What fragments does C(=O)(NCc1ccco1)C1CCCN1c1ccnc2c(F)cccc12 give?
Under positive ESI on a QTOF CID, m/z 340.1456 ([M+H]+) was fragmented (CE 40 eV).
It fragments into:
pk 81.034 120
pk 161.064 953
pk 174.071 134 = C11H9FN+
pk 187.067 1000 = C11H8FN2+
pk 188.075 914 = C11H9FN2+
pk 189.087 207
pk 215.098 276 = C13H12FN2+
pk 216.106 204 = C13H13FN2+
pk 233.109 111
pk 260.120 203 = C14H15FN3O+
pk 272.120 104 = C15H15FN3O+
pk 340.146 537 = C19H19FN3O2+
